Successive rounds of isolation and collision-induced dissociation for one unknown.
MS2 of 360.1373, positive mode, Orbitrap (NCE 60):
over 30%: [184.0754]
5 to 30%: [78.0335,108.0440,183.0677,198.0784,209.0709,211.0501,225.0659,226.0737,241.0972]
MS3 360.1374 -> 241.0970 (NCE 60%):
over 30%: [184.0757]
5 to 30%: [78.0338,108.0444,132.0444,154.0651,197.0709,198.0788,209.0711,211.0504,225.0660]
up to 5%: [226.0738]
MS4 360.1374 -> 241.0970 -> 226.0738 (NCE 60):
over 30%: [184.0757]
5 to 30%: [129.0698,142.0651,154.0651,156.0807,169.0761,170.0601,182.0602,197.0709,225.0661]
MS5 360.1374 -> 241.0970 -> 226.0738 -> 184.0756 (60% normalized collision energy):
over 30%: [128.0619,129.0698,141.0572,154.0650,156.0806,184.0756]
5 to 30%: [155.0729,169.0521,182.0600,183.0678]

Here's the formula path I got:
C18H22N3O3S+ -(C4H9NOS)-> C14H13N2O2+ -(CH3)-> C13H10N2O2+ -(CNO)-> C12H10NO+
1. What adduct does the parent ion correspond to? [M+H]+
2. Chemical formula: C18H21N3O3S
3. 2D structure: COc1cccnc1C(=O)Nc1cccc(CN=S2(=O)CCCC2)c1
